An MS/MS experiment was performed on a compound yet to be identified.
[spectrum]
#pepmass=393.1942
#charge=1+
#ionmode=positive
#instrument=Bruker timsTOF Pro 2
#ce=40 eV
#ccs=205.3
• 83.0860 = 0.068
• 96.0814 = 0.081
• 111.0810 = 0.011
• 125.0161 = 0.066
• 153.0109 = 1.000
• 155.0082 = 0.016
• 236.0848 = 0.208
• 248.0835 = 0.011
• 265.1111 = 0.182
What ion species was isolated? [M+H]+. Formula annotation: C21H29ClN2O3. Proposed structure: Cc1c(Cl)cccc1C(=O)NCC1(O)CCN(C(=O)C2CC(C)(C)C2)CC1. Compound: 3-chloro-N-{[1-(3,3-dimethylcyclobutanecarbonyl)-4-hydroxypiperidin-4-yl]methyl}-2-methylbenzamide.
